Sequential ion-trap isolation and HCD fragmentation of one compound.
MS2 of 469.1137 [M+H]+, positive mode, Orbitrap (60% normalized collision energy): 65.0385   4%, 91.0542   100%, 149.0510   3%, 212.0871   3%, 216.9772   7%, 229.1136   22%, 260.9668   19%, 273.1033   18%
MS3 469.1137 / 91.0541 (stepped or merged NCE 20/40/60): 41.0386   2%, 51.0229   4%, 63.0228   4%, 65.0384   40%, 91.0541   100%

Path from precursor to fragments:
C21H27BrFN2O4+, minus C14H20BrFN2O4 gives C7H7+
Formula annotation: C21H26BrFN2O4. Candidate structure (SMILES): C(Nc1cc(F)c(NC(=O)OC(C)(C)C)cc1Br)C(O)COCc1ccccc1.
